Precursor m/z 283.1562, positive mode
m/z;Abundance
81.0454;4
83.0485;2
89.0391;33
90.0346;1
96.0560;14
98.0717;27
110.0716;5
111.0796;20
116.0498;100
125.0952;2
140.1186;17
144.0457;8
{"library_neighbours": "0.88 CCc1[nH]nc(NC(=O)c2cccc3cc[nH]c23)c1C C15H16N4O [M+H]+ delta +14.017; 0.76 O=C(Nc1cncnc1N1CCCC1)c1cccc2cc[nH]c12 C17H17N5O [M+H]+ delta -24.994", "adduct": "[M+H]+", "neutral_mass": "282.1481", "candidate_formulas": "C13H19FN4O2 (-1.0 ppm), C16H18N4O (+3.1 ppm), C8H22N6O3S (+5.4 ppm), C15H22O5 (+7.8 ppm), C13H22N4OS (-8.9 ppm); 20 CHNOPSFCl formulas within 10 ppm", "formula": "C16H18N4O", "fragments": "144.0457 C9H6NO+; 140.1186 C7H14N3+; 116.0498 C8H6N+; 98.0717 C4H8N3+; 96.0560 C4H6N3+", "smiles": "c12cccc(C(=O)Nc3cc(CCC)nn3C)c1[nH]cc2", "instrument": "Bruker timsTOF Pro 2", "collision_energy": "60 eV", "ccs": "174.4"}
